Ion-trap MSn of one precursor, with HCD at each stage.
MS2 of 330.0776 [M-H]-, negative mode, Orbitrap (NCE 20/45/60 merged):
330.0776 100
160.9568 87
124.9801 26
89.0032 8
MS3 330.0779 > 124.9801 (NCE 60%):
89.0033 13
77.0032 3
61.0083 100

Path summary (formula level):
C14H18Cl2N3O2- -(C8H16ClN3O)-> C6H2ClO-
Proposed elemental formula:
C14H19Cl2N3O2
Assigned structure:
CN1CCN(C)C(CNC(=O)c2c(O)cc(Cl)cc2Cl)C1
